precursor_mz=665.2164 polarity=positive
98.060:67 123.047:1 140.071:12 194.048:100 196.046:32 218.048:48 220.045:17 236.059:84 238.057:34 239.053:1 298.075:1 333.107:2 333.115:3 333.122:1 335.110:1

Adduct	[2M+H]+
Neutral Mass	332.1040
Formula	C16H17ClN4O2
Rdbe	10
Smiles	O=C(CC1CCCC(=O)N1)Nc1ccn(-c2ccc(Cl)cc2)n1
Instrument	Bruker timsTOF Pro 2
Collision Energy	60 eV
Ccs	250.0
